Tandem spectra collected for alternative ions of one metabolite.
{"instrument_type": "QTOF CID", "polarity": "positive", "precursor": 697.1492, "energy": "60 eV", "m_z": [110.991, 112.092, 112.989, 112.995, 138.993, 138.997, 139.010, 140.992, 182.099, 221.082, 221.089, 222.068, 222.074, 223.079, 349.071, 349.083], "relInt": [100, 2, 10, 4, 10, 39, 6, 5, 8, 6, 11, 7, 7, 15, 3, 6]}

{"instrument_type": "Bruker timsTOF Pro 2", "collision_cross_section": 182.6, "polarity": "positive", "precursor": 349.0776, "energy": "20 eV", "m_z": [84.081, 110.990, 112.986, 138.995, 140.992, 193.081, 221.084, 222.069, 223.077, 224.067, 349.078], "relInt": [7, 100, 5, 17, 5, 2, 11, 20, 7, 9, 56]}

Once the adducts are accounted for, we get 348.0710 from 697.1492 as [2M+H]+, 348.0703 from 349.0776 as [M+H]+.
Molecular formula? C17H17ClN2O2S. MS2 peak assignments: from the [2M+H]+ precursor, 222.068 C12H13ClNO+, 138.993 C7H4ClO+, 110.991 C5H3OS+. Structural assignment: O=C(NC1CCN(C(=O)c2cccc(Cl)c2)CC1)c1ccsc1.
